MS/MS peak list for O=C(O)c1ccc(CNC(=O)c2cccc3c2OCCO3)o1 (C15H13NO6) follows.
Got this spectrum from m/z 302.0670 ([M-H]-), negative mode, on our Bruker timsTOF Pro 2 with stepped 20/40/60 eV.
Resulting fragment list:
91.0180,2 96.0448,8 108.0211,6 109.0289,21 122.0603,2 134.0245,3 152.0353,3 178.0503,4 184.0404,5 185.0478,8 213.0427,25 232.0617,33 240.0664,3 258.0769,100 302.0659,5
Collision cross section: 190.5
